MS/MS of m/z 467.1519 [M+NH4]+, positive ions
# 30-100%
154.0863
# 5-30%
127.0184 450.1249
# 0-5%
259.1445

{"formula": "C21H24ClN3O4S", "neutral_losses": "H3N (ammonia from the adduct) to 450.1249", "rdbe": "11", "groups": "amide; lactam; aniline nitrogen; sulfonamide; benzene ring; aryl chloride", "smiles": "CCC1CC(C(=O)Nc2ccc(C)c(S(=O)(=O)Nc3ccc(Cl)cc3)c2)CC(=O)N1", "instrument": "Orbitrap ID-X", "collision_energy": "20% (normalized)"}
